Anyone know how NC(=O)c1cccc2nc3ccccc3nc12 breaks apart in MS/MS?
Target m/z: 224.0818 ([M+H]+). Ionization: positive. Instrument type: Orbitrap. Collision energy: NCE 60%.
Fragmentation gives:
179.0601; 100% / 197.0707; 16% / 152.0492; 6% / 171.0552; 6% / 170.0599; 5% / 207.0554; 3%
